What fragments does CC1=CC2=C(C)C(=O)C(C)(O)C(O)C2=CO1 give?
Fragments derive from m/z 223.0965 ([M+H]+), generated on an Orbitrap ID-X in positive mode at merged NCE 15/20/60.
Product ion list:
HIGH at m/z 205.0863 [C12H13O3+] 163.0754 [C10H11O2+] 177.0913 [C11H13O2+].
MID at m/z 223.0970 [C12H15O4+] 91.0540 [C7H7+] 161.0598 [C10H9O2+] 43.0178 [C2H3O+] 135.0805 [C9H11O+].
